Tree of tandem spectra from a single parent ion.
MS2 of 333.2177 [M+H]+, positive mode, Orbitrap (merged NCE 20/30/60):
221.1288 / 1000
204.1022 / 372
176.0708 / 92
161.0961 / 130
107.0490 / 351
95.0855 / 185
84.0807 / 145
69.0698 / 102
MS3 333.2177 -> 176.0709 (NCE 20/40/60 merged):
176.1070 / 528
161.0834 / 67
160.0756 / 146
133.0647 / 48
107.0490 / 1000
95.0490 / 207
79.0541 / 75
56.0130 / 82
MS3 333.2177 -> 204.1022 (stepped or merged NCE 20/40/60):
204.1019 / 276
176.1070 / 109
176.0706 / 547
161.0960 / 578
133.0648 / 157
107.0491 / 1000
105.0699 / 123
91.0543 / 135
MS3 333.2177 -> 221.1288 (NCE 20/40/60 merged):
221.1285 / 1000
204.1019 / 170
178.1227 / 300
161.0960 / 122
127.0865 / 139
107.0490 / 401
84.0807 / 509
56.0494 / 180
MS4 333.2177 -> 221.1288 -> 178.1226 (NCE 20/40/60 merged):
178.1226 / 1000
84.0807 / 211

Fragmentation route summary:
C19H29N2O3+ -(C9H19NO)-> C10H10NO2+
C19H29N2O3+ -(C7H15NO)-> C12H14NO2+
C19H29N2O3+ -(C7H12O)-> C12H17N2O2+ -(CHNO)-> C11H16NO+
Q: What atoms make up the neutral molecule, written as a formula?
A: C19H28N2O3
Q: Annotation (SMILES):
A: CC1(C)CC(NC(=O)N2CCC(c3ccc(O)cc3)CC2)CCO1
